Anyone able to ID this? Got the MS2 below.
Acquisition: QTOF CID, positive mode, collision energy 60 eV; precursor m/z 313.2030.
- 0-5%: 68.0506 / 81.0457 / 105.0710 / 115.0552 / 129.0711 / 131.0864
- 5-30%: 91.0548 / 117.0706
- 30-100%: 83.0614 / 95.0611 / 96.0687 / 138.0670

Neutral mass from [M+H]+: 313.2030 - 1.0073 = 312.1957 Da.
Formula: C18H24N4O, +2.3 ppm, RDBE 9 (one of 20 candidates at 10 ppm).
Taking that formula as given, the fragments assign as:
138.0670 C6H8N3O+, loss of C12H17N
117.0706 C9H9+, loss of C9H16N4O
115.0552 C9H7+, loss of C9H18N4O
96.0687 C5H8N2+, loss of C13H17N2O
95.0611 C5H7N2+, loss of C13H18N2O
91.0548 C7H7+, loss of C11H18N4O; benzyl/tropylium
83.0614 C4H7N2+, loss of C14H18N2O
The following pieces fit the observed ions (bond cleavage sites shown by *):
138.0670 *C(=O)NCc1cncn1C
96.0687 *Cc1cncn1C
95.0611 *Cc1cncn1C
91.0548 *C(*)c1ccccc1
Structure: Cn1cncc1CNC(=O)N1CC(C)(C)CC1c1ccccc1 (C18H24N4O).
